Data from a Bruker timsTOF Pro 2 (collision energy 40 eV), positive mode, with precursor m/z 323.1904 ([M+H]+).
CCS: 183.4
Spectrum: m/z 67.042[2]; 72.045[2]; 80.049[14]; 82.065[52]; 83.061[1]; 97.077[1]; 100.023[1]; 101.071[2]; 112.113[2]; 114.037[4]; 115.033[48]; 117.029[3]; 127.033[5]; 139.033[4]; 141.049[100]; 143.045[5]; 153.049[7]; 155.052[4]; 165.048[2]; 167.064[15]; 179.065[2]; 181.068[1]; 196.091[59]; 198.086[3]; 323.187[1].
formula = C16H26N4OS
smiles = Cc1csc(N2CCN(CC(=O)NC3CCCCC3)CC2)n1
name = N-cyclohexyl-2-[4-(4-methyl-1,3-thiazol-2-yl)piperazin-1-yl]acetamide
